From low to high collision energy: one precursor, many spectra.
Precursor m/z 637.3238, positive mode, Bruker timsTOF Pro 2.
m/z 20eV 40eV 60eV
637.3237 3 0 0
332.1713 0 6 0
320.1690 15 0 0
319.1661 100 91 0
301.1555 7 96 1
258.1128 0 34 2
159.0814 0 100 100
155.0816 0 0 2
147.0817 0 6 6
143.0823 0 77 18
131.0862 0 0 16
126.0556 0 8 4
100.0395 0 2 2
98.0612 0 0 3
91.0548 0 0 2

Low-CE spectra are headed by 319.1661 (C17H23N2O4+); high-CE spectra are headed by 159.0814 (C11H11O+).
adduct	[2M+H]+
fragments	319.1661 C17H23N2O4+, 301.1555 C17H21N2O3+, 258.1128 C15H16NO3+, 159.0814 C11H11O+, 143.0823 C6H11N2O2+, 131.0862 C10H11+
formula	C17H22N2O4
smiles	N1(C)CC(C(=O)NCC(Cc2cccc(C)c2)C(=O)O)CC1=O
